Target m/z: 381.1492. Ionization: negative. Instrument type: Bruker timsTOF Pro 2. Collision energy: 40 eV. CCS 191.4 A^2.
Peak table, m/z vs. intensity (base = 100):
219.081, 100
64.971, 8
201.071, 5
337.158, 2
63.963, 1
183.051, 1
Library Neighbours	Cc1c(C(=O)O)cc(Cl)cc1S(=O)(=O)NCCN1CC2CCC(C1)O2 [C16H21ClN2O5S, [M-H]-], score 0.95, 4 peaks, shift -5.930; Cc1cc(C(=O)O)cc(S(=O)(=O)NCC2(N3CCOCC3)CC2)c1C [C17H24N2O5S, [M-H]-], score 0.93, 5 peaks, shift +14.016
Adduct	[M-H]-
Candidate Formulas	C18H26N2O5S (+0.6 ppm), C11H20F6N6O2 (+3.4 ppm), C12H26ClF3N4O4 (-7.8 ppm), C15H27ClF4O4 (+8.1 ppm); 106 CHNOPSFCl formulas within 10 ppm
Formula	C18H26N2O5S
Fragments	64.971 HO2S-
Name	3-({[1-(morpholin-4-yl)cyclopropyl]methyl}sulfamoyl)-4-(propan-2-yl)benzoic acid
Smiles	CC(C)c1ccc(C(=O)O)cc1S(=O)(=O)NCC1(N2CCOCC2)CC1
